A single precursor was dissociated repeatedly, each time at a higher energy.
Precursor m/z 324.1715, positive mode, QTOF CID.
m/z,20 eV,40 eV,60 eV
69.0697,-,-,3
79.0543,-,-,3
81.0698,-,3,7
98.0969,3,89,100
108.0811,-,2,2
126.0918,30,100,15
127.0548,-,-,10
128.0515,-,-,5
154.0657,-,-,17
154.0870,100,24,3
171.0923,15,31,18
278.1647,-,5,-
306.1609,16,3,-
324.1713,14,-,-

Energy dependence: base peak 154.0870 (C8H12NO2+) at low CE -> 98.0969 (C6H12N+) at high CE.
The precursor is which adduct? [M+H]+
Assign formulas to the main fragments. 306.1609 C19H20N3O+; 171.0923 C11H11N2+; 154.0870 C8H12NO2+; 154.0657 C11H8N+; 126.0918 C7H12NO+; 98.0969 C6H12N+
Best-fit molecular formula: C19H21N3O2
Compound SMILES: O=C(CN1CCCCCC1=O)Nc1ccc(-c2ccccc2)cn1
